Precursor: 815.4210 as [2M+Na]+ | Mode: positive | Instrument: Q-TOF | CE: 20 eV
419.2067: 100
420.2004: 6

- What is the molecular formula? C22H28N4O3
